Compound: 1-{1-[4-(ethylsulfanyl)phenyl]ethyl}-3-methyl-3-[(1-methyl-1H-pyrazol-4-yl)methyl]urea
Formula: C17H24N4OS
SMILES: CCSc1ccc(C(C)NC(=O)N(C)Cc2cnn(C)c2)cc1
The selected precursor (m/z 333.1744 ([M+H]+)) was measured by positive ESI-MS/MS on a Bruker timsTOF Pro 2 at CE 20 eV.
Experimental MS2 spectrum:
+++, above 30% of base peak	165.074 [C10H13S+] 333.175 [C17H25N4OS+]
++, 5-30%	83.061 [C4H7N2+] 95.061 [C5H7N2+] 126.103 [C6H12N3+] 151.058 [C9H11S+] 159.081 167.071
+, below 5%	197.092
Collision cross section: 173.8
